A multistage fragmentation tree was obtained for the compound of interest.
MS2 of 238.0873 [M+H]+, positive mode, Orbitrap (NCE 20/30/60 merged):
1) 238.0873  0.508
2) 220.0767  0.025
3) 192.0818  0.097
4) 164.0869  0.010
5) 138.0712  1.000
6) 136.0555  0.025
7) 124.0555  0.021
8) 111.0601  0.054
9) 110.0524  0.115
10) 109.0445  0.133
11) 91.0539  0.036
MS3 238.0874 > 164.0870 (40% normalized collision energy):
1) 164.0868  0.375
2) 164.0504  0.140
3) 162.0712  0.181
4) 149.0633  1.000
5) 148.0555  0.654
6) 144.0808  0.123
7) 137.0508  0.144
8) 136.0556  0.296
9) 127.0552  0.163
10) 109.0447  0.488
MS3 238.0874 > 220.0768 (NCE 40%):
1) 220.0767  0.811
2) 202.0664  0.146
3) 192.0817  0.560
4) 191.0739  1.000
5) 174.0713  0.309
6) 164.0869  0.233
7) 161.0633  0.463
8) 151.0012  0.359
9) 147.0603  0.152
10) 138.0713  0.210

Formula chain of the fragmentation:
C12H13FNO3+ -(C2H2O3)-> C10H11FN+
C12H13FNO3+ -(H2O)-> C12H11FNO2+
1. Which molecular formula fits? C12H12FNO3
2. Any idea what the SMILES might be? Cc1ccc(N2CC(C(=O)O)CC2=O)cc1F
